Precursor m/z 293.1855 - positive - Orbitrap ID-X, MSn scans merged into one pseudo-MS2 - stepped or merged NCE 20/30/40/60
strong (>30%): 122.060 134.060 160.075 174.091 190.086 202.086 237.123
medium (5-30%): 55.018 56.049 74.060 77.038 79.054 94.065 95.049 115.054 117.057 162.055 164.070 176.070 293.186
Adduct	[M+H]+
Neutral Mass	292.1787
Candidate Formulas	C11H25ClN6O (+1.3 ppm), C16H24N2O3 (-1.6 ppm), C9H21FN8O2 (+3.7 ppm), C16H27ClF2 (+4.4 ppm); 7 CHNOPSFCl formulas within 5 ppm
Formula	C16H24N2O3
Fragments	202.086 C12H12NO2+; 174.091 C11H12NO+; 122.060 C7H8NO+
Rdbe	6
Class	Hydroquinolines
Groups	lactam, alcohol, secondary amine, benzene ring
Smiles	C(Oc1cccc2c1CCC(=O)N2)C(O)CNC(C)(C)C
Name	Carteolol
